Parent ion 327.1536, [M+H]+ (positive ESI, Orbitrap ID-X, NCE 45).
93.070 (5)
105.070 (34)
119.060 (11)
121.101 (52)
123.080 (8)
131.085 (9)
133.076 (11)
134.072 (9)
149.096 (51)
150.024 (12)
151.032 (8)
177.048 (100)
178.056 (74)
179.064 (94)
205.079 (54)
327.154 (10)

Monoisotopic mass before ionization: 326.1453. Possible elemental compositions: C9H23N6O5P (-1.3 ppm), C13H21F3N2O4 (+3.0 ppm), C19H22N2OS (+3.2 ppm), C11H18F4N6O (-4.6 ppm); 21 CHNOPSFCl formulas within 5 ppm. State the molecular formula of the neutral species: C19H22N2OS. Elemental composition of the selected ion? C19H23N2OS+. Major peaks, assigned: 205.079 C11H13N2S+; 179.064 C9H11N2S+; 178.056 C9H10N2S+; 177.048 C9H9N2S+; 121.101 C9H13+. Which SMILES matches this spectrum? CCn1c(SCCOc2ccc(C)c(C)c2)nc2ccccc21.
